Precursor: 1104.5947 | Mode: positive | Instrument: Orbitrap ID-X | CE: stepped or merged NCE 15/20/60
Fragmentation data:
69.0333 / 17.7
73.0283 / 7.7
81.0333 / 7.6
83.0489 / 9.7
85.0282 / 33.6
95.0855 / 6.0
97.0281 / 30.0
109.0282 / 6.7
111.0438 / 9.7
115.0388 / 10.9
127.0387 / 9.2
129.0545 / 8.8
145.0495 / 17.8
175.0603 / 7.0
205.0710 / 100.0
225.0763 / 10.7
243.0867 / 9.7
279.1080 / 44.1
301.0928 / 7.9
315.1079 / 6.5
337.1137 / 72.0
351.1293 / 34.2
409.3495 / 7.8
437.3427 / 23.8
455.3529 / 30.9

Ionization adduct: [M+NH4]+. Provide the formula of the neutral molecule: C54H86O22. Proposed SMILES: C1(OC2OC(C)C(OC3OCC(O)C(OC(C)=O)C3O)C(O)C2O)C(OC2C(OC3CCC4(C)C(CCC5(C)C4CC=C4C6CC(C)(C)CCC6(C(=O)O)CCC45C)C3(C)CO)OC(CO)C(O)C2O)OCC(O)C1O.
